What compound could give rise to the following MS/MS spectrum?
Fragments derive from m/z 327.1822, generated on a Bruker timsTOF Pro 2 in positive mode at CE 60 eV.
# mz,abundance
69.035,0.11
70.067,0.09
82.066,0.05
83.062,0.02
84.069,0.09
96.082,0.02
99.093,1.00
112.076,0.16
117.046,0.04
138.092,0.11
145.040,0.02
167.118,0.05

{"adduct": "[M+H]+", "formula": "C18H22N4O2", "smiles": "N#Cc1ccc(NC(=O)CCN2CCN(C(=O)C3CC3)CC2)cc1"}
